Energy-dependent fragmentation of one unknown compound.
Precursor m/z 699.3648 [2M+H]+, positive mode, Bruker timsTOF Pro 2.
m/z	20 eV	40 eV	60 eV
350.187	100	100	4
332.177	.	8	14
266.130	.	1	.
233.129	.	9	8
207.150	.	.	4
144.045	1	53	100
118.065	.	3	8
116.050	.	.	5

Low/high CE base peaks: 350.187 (C21H24N3O2+) / 144.045 (C9H6NO+).
{"formula": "C21H23N3O2", "smiles": "c1c[nH]c2c(C(=O)Nc3ccc(C)c(NC(=O)C(C)(C)C)c3)cccc12"}
